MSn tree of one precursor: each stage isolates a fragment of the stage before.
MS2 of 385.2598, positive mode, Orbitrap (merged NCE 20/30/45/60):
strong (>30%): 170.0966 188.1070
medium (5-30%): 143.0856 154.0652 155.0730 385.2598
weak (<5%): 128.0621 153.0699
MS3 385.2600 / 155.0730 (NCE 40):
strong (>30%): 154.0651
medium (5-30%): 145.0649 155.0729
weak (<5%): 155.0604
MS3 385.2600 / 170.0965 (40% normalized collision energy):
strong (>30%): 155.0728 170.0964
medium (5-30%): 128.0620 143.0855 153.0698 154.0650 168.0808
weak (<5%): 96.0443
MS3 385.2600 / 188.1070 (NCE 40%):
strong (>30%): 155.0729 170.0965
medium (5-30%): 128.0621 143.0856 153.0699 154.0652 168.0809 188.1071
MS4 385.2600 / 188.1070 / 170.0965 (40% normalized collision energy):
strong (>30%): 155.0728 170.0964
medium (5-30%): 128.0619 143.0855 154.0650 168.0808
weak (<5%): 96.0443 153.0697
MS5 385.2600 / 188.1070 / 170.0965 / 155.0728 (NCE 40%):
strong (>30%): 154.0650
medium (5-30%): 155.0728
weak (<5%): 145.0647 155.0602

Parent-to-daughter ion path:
C22H33N4O2+, minus C11H24N3O2 gives C11H9N+
C22H33N4O2+, minus C10H21N3O2 gives C12H12N+
C22H33N4O2+, minus C10H19N3O gives C12H14NO+, minus H2O gives C12H12N+, minus CH3 gives C11H9N+
Adduct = [M+H]+
Formula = C22H32N4O2
Smiles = Cc1ccc(N2CCCC2)c(C(=O)NC2CCN(C3CCN(C)C3=O)CC2)c1
